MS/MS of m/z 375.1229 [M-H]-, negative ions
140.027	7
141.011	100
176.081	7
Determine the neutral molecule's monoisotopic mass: 376.1302. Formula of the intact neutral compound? C18H21ClN4O3. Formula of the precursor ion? C18H20ClN4O3-. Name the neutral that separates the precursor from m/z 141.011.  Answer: C11H14N4O2. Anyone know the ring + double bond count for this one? 10. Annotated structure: Cc1cc(Cl)ccc1OCC(=O)NCC1CCn2ncc(C(N)=O)c2C1. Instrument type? Bruker timsTOF Pro 2. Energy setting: 60 eV. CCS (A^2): 186.7.
